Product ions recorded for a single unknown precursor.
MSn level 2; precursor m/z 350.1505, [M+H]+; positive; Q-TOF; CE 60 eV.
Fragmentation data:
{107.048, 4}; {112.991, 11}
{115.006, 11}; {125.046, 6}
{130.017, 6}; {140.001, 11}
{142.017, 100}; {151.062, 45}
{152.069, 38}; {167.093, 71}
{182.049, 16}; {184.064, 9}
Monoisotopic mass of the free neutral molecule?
349.1418
Any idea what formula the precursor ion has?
C15H21ClN7O+
Looking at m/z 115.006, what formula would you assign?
C4H4ClN2+
Loss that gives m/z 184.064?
C7H10N4O
Formula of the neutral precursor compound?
C15H20ClN7O
Hydrogen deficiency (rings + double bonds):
9
Structure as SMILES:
CC(C)c1nc(NC(=O)c2nc(N3CCCC3)ncc2Cl)n(C)n1
